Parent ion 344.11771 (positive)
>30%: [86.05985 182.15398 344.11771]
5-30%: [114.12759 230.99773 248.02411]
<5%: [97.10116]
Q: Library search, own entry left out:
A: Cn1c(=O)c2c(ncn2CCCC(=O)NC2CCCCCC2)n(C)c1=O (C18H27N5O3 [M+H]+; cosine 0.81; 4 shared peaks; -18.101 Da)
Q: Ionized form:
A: [M+H]+
Q: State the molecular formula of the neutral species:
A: C17H23Cl2NO2
Q: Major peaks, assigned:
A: 248.02411 C10H12Cl2NO2+, 230.99773 C10H9Cl2O2+, 182.15398 C11H20NO+, 114.12759 C7H16N+, 86.05985 C4H8NO+
Q: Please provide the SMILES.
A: O=C(CCCOc1ccc(Cl)cc1Cl)NC1CCCCCC1
Q: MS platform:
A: Orbitrap ID-X
Q: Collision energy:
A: NCE 20
